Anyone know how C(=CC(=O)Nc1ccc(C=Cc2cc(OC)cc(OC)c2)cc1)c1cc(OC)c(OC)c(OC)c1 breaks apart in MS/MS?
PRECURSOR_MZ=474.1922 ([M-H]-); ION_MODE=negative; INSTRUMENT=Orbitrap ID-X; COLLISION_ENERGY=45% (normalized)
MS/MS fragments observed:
+++, over 30% at m/z 163.039; 428.113; 443.136 [C26H21NO6-]; 458.158 [C27H24NO6-].
